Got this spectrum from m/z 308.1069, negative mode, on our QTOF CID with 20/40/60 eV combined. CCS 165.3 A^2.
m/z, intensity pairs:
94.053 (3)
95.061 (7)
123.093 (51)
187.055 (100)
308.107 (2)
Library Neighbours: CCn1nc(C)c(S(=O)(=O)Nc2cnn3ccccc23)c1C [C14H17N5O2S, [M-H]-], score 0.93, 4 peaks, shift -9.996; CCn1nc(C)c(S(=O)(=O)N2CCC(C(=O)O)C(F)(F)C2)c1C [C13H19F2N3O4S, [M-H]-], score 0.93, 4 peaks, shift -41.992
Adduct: [M-H]-
Formula: C14H19N3O3S
Fragments: 187.055 C7H11N2O2S-; 123.093 C7H11N2-; 95.061 C5H7N2-
Smiles: CCn1nc(C)c(S(=O)(=O)Nc2c(C)cccc2O)c1C
Name: 1-ethyl-N-(2-hydroxy-6-methylphenyl)-3,5-dimethyl-1H-pyrazole-4-sulfonamide
